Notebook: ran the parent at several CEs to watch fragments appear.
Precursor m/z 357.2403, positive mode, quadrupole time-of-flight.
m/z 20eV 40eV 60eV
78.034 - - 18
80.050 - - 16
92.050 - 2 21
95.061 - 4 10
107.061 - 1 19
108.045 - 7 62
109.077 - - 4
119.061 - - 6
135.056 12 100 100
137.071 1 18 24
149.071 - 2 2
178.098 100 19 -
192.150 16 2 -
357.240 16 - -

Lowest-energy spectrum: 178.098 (C9H12N3O+) on top. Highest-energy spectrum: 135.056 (C7H7N2O+) on top.
Adduct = [M+H]+
Fragments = 192.150 C11H18N3+; 178.098 C9H12N3O+; 137.071 C7H9N2O+; 135.056 C7H7N2O+; 108.045 C6H6NO+; 107.061 C6H7N2+; 92.050 C6H6N+; 80.050 C5H6N+
Formula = C19H28N6O
Smiles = CNC(=O)c1cccnc1N(C)CC1CCCN(C)C1c1cnn(C)c1
